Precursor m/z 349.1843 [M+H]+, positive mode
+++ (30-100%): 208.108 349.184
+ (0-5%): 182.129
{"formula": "C15H23F3N4O2", "fragments": "208.108 C10H14N3O2+", "smiles": "Cc1noc(CC2CCCN(C(=O)NC(C(C)C)C(F)(F)F)C2)n1", "name": "3-[(3-methyl-1,2,4-oxadiazol-5-yl)methyl]-N-[(2S)-1,1,1-trifluoro-3-methylbutan-2-yl]piperidine-1-carboxamide", "instrument": "Orbitrap ID-X", "collision_energy": "15% (normalized)"}
